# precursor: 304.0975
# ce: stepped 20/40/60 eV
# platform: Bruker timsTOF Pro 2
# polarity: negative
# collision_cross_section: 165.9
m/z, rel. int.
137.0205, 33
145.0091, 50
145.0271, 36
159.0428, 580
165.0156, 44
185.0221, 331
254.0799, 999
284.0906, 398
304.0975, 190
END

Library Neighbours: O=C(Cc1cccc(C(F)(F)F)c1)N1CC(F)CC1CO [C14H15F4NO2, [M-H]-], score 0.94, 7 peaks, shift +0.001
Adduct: [M-H]-
Formula: C14H15F4NO2
Neutral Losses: FH (hydrogen fluoride) to 284.0906
Smiles: O=C(Cc1ccc(C(F)(F)F)cc1)N1CC(F)CC1CO
